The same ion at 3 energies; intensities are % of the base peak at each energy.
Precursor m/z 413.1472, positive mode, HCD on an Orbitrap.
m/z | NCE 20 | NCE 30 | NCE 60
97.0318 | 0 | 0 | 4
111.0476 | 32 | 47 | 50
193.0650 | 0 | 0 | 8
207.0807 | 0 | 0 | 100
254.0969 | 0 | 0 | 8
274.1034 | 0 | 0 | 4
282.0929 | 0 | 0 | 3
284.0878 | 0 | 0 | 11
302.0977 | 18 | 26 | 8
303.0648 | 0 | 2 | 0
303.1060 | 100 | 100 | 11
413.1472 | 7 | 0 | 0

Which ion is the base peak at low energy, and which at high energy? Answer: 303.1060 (C20H14FNO+) and 207.0807 (C15H11O+), respectively.
{"adduct": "[M+H]+", "formula": "C26H18F2N2O", "class": "Benzenoids / Anthracenes", "smiles": "O=C1c2ccccc2C(Cc2ccnc(F)c2)(Cc2ccnc(F)c2)c2ccccc21"}
